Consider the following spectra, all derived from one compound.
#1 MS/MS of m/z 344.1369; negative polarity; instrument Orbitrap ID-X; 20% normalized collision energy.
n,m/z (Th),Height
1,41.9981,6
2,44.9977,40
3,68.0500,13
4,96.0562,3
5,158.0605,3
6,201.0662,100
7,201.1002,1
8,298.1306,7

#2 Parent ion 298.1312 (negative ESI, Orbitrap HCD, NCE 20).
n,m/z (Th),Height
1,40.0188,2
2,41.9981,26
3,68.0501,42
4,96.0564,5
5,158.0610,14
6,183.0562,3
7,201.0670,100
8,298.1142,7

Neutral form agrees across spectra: 299.1387 from 344.1369 as [M+HCOO]-; 299.1385 from 298.1312 as [M-H]-.
- So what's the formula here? C15H17N5O2
- Fragment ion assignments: from the [M+HCOO]- precursor, 298.1306 C15H16N5O2-, 201.0662 C11H9N2O2-, 158.0605 C10H8NO-, 96.0562 C4H6N3-, 41.9981 CNO-
- What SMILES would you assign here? CCn1nncc1C(=O)N1Cc2ccccc2CC1C(N)=O
